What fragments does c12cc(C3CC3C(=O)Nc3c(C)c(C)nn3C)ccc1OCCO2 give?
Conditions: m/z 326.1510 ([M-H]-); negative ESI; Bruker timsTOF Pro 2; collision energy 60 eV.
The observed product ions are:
mass/charge & rel. int. % \\
77.0405 & 74 \\
89.0401 & 14 \\
91.0559 & 100 \\
93.0336 & 6 \\
101.0396 & 25 \\
103.0555 & 14 \\
105.0345 & 24 \\
109.0653 & 47 \\
117.0345 & 32 \\
119.0509 & 70 \\
121.0292 & 20 \\
121.0384 & 4 \\
124.0882 & 26 \\
129.0345 & 9 \\
130.0428 & 5 \\
132.0208 & 13 \\
145.0304 & 51 \\
146.0390 & 9 \\
147.0446 & 36 \\
173.0241 & 5 \\
